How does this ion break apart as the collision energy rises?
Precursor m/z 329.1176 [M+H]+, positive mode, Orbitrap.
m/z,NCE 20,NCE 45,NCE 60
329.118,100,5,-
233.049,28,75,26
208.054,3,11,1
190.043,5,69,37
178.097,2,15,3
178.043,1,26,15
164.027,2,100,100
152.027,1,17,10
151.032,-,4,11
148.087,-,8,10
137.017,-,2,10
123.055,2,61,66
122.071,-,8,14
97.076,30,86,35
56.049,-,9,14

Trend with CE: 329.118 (C15H17N6OS+) dominant early, 164.027 (C7H6N3S+) dominant late.
Provide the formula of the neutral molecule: C15H16N6OS. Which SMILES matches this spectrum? Cc1cc(C(=O)NC2CN(c3ncnc4ccsc34)C2)n(C)n1.
